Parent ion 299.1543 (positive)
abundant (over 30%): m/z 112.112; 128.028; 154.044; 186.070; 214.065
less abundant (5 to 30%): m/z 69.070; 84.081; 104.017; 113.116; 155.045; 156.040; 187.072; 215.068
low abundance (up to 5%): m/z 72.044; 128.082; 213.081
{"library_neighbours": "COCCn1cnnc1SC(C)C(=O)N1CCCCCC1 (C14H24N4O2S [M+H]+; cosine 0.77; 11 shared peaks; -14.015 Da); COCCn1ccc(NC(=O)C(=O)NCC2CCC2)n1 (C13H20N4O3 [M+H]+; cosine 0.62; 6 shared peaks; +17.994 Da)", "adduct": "[M+H]+", "candidate_formulas": "C13H22N4O2S (+2.3 ppm), C12H27ClN2O2S (-3.9 ppm), C10H21ClF2N6 (-4.7 ppm), C14H23N2O3P (+8.0 ppm), C8H20F2N8S (-9.9 ppm); 27 CHNOPSFCl formulas within 10 ppm", "formula": "C13H22N4O2S", "smiles": "COCCn1cnnc1SC(C)C(=O)NC1CCCC1", "instrument": "Bruker timsTOF Pro 2", "collision_energy": "40 eV", "ccs": "172.2"}
